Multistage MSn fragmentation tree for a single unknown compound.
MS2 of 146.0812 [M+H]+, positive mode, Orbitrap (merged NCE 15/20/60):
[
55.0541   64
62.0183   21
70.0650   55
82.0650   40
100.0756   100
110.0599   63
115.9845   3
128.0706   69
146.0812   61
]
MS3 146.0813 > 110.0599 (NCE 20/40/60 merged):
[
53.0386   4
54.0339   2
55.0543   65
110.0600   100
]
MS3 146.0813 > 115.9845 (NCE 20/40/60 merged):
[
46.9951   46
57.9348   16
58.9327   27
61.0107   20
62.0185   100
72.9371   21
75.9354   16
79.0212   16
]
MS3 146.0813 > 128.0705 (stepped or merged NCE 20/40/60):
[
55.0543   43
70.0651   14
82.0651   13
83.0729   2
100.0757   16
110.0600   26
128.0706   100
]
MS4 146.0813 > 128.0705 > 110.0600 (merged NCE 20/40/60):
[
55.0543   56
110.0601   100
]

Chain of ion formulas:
C6H12NO3+ -(H4O2)-> C6H8NO+
C6H12NO3+ -(H2O)-> C6H10NO2+ -(H2O)-> C6H8NO+
1. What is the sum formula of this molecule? C6H11NO3
2. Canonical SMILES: O=C(O)C1CCCCN1O
